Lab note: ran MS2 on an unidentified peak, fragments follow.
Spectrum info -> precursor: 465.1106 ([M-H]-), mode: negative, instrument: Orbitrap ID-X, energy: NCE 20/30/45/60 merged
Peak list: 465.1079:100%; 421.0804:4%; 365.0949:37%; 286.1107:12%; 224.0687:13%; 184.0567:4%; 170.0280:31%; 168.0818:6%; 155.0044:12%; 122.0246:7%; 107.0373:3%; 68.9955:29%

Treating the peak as [M-H]- leaves a neutral of 465.1106 + 1.0073 = 466.1179 Da.
Candidates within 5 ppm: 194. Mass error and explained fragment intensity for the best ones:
C11H17F6N10O2P +0.2 ppm, 98%
C20H15F5N6O2 +0.5 ppm, 90%
C15H21F3N8O2S2 -0.5 ppm, 98%
C13H23F4N6O4PS +0.8 ppm, 92%
C22H21F3N2O4S +1.0 ppm, 98%
Candidates C22H21F3N2O4S and C11H17F6N10O2P explain the spectrum equally; C22H21F3N2O4S is correct (+1.0 ppm, RDBE 12).
Given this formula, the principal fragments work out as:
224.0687 C12H9F3N-, loss of C10H11NO4S
170.0280 C7H8NO2S-, loss of C15H12F3NO2
168.0818 C12H10N-, loss of C10H10F3NO4S
155.0044 C6H5NO2S-, loss of C16H15F3NO2
68.9955 CF3-, loss of C21H20N2O4S
Matched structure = Esaxerenone, C22H21F3N2O4S, FC(F)(F)c1ccccc1-c1c(C)c(C(=O)Nc2ccc(S(C)(=O)=O)cc2)cn1CCO
What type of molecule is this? Anilides
